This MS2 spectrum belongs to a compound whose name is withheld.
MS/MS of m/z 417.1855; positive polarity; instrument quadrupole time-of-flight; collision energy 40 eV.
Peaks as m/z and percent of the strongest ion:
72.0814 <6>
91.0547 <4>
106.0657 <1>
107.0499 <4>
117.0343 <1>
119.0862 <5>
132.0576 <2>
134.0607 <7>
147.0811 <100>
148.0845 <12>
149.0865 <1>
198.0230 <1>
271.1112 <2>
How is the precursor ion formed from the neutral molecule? [M+H]+
Mass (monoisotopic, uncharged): 416.1770
Which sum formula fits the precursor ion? C22H29N2O4S+
Fragment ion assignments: 147.0811 C10H11O+; 134.0607 C8H8NO+; 72.0814 C4H10N+
Fragment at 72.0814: C4H10N+
Neutral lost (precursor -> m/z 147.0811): C12H18N2O3S
Do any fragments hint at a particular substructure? 91.0547 = benzyl/tropylium
Elemental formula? C22H28N2O4S
Degree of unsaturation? 10
Detected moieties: amide; phenol; sulfonamide; benzene ring
Molecular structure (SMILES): CCN(CC)S(=O)(=O)c1cc(C(=O)NC2CCCc3c(O)cccc32)ccc1C
